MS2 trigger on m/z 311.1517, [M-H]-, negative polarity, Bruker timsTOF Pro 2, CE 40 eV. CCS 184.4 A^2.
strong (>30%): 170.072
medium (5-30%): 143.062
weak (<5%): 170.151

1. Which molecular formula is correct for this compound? C17H20N4O2
2. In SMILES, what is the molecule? O=C(Nc1cnc(-c2ccccc2)nc1)NC1CCCOCC1
